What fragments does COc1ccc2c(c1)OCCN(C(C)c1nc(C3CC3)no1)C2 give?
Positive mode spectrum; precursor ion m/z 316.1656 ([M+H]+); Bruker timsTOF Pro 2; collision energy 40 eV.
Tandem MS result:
m=70.0651 i=44 = C4H8N+
m=81.0444 i=9 = C4H5N2+
m=105.0697 i=26 = C8H9+
m=109.0660 i=6 = C7H9O+
m=121.0612 i=9
m=121.0643 i=30 = C8H9O+
m=122.0738 i=9
m=133.0607 i=5
m=133.0639 i=14 = C9H9O+
m=135.0790 i=29 = C9H11O+
m=137.0609 i=25 = C8H9O2+
m=137.0964 i=30 = C9H13O+
m=163.0754 i=36 = C10H11O2+
m=165.0903 i=63 = C10H13O2+
m=180.1111 i=7 = C9H14N3O+
m=206.1167 i=100 = C12H16NO2+
CCS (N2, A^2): 175.9
